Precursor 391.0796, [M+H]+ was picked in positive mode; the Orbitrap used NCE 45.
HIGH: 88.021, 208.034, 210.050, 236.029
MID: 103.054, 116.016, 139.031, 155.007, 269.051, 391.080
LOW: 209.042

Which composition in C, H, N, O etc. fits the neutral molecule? C18H16ClFN4OS
Double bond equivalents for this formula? 12
SMILES: Cc1nc(Nc2ccc(F)cn2)sc1C(=O)NCCc1ccc(Cl)cc1
